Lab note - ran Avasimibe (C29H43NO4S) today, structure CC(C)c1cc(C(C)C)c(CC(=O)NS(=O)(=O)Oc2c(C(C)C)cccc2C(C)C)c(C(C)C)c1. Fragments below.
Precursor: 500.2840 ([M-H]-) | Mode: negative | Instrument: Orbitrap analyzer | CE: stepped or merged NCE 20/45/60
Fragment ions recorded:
500.2820 Th / 100 <C29H42NO4S-> | 177.1283 Th / 37 <C12H17O-> | 41.9981 Th / 7 <CNO-> | 105.9601 Th / 3 <CNO3S->
